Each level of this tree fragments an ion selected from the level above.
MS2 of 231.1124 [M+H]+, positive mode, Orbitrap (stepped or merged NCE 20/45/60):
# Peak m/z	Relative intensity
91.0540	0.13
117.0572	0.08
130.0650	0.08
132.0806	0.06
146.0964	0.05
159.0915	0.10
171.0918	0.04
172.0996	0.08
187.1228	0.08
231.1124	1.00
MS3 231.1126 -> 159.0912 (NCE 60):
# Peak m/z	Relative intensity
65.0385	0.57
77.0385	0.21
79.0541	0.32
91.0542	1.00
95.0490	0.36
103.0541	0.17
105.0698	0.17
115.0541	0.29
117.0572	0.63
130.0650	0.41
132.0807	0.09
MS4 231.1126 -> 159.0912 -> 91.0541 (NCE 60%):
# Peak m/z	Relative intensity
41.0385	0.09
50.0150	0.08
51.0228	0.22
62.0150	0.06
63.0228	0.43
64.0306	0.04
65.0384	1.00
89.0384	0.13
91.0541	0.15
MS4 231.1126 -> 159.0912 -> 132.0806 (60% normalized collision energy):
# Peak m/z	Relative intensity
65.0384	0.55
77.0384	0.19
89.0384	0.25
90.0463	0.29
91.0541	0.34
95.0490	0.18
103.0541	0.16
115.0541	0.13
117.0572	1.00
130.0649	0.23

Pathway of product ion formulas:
C13H15N2O2+ -(C3H4O2)-> C10H11N2+ -(C3H4N2)-> C7H7+
C13H15N2O2+ -(C3H4O2)-> C10H11N2+ -(CHN)-> C9H10N+
Question: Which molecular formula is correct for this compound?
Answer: C13H14N2O2
Question: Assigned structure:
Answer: CCc1c(C(=O)O)cnn1-c1ccc(C)cc1
